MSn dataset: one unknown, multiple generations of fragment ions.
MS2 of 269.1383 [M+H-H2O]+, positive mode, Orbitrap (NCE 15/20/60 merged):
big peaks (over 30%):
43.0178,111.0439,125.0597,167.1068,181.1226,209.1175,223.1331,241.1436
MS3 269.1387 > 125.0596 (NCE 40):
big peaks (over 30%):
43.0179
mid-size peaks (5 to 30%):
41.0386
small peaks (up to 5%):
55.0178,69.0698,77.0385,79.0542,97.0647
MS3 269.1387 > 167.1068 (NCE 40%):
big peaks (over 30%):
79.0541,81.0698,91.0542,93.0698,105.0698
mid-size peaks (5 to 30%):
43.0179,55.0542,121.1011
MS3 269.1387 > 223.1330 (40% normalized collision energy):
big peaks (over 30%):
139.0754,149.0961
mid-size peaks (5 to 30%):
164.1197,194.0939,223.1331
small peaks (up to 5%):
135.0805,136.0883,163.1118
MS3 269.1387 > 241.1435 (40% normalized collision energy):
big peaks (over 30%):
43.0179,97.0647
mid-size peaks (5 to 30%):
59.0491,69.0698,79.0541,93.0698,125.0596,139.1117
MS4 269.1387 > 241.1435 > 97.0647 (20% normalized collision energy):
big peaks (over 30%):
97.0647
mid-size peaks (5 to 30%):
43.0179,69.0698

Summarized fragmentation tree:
C14H21O5+ -(C7H12O3)-> C7H9O2+
C14H21O5+ -(C4H6O3)-> C10H15O2+
C14H21O5+ -(CH2O2)-> C13H19O3+
C14H21O5+ -(CO)-> C13H21O4+ -(C7H12O3)-> C6H9O+
Predicted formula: C14H22O6
Ontology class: Fatty Acyls / Fatty alcohols
What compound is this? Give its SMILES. CCC(C)(C(=O)CC1C(=O)OC(C)(O)C1C)C(=O)OC
Title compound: methyl 2-ethyl-4-[(3R,4R,5S)-5-hydroxy-4,5-dimethyl-2-oxooxolan-3-yl]-2-methyl-3-oxobutanoate
Family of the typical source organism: Pleosporaceae
